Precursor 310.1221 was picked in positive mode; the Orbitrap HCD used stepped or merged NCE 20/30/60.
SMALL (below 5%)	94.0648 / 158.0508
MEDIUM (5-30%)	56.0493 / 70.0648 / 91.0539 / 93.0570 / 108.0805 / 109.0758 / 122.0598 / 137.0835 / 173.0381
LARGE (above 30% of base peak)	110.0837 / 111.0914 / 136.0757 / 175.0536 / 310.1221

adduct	[M+H]+
formula	C14H19N3O3S
smiles	Oc1ccc(CC)cc1NS(=O)(=O)c1c(C)nn(C)c1C
